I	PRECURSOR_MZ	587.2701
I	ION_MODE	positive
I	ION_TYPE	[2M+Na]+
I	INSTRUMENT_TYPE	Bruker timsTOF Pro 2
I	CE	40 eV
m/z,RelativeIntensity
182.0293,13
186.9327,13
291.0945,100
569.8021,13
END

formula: C14H22N2O2S
